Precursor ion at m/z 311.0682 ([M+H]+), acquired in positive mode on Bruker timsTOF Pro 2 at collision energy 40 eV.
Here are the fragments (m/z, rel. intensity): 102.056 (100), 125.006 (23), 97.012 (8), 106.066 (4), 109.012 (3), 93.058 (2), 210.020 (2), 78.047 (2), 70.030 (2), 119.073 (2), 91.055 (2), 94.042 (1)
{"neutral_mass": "310.0599", "formula": "C11H13F3N2O3S", "groups": "methoxy; carbamate; benzene ring; trifluoromethyl", "smiles": "COC(=O)NCCN=S(=O)(c1ccccc1)C(F)(F)F"}
